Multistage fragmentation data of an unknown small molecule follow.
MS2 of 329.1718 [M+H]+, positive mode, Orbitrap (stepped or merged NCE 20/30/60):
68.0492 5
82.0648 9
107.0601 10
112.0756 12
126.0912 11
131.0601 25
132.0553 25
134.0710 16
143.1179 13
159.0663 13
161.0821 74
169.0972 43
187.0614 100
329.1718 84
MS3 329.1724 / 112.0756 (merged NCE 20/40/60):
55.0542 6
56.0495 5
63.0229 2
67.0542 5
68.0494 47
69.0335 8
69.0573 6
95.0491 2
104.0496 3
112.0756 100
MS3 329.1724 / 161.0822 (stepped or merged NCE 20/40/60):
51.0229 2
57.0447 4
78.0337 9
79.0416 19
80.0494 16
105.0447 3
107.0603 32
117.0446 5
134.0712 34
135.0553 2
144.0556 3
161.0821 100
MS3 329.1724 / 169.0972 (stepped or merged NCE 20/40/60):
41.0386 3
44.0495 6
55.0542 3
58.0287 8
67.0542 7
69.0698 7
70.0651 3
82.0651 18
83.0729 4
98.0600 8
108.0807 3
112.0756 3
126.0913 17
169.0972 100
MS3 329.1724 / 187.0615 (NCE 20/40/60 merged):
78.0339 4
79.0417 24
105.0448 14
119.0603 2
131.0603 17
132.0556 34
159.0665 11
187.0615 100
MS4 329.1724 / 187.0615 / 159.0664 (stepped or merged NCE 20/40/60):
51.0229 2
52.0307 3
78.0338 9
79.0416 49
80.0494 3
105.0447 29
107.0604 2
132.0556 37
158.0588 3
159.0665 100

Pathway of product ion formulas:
C16H21N6O2+, minus C10H11N5O gives C6H10NO+
C16H21N6O2+, minus C8H12N2O2 gives C8H9N4+
C16H21N6O2+, minus C8H8N4 gives C8H13N2O2+
C16H21N6O2+, minus C7H14N2O gives C9H7N4O+, minus CO gives C8H7N4+
1. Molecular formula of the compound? C16H20N6O2
2. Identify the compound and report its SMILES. CN1CC(CCNC(=O)Nc2cnn(-c3ccncc3)c2)CC1=O
